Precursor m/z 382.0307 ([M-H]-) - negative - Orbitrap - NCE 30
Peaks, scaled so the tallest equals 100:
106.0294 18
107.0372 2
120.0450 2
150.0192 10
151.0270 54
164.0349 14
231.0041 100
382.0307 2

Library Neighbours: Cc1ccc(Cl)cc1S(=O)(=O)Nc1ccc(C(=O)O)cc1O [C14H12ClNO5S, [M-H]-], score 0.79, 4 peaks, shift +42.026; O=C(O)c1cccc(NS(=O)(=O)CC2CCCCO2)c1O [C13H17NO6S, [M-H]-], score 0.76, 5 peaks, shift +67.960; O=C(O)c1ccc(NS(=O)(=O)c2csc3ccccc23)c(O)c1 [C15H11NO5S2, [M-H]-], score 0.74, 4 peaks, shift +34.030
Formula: C15H8F7NO3
Precursor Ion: C15H7F7NO3-
Fragments: 231.0041 C8H2F7-; 164.0349 C8H6NO3-; 151.0270 C7H5NO3-; 150.0192 C7H4NO3-; 106.0294 C6H4NO-
Smiles: O=C(O)c1cc(NCc2c(F)c(F)c(C(F)(F)F)c(F)c2F)ccc1O
Name: Nelonemdaz
